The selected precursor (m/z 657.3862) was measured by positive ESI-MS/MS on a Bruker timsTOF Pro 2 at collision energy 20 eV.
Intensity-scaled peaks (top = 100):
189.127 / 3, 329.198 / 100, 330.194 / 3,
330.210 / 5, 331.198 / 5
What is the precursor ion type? [2M+H]+. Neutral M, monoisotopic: 328.1899. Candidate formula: C18H24N4O2. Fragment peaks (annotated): 329.198 C18H25N4O2+. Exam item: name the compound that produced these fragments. 2,2-dimethyl-N-({[3-(2-phenylethyl)-1H-pyrazol-5-yl]carbamoyl}methyl)propanamide. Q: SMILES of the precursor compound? CC(C)(C)C(=O)NCC(=O)Nc1cc(CCc2ccccc2)n[nH]1.
